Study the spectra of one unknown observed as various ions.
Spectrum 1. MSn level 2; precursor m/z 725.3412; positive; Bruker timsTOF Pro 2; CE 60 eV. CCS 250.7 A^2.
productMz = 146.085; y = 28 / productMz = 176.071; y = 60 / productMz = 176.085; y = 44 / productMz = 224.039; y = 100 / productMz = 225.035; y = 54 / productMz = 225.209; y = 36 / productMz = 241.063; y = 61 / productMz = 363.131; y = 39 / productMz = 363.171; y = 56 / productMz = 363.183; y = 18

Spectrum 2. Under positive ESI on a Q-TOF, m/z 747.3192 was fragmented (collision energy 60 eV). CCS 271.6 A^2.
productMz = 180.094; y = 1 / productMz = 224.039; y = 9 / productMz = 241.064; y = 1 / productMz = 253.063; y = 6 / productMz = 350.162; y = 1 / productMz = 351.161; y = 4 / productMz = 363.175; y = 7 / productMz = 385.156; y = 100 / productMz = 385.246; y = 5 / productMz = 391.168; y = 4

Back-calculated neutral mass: 362.1670 from 725.3412 as [2M+H]+, 362.1650 from 747.3192 as [2M+Na]+.
- Chemical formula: C19H26N2O3S
- Which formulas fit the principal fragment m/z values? from the [2M+H]+ precursor, 241.063 C10H13N2O3S+, 224.039 C10H10NO3S+
- Structure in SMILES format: O=C1CCCN1c1ccc(S(=O)(=O)N2CCCC3CCCCC32)cc1
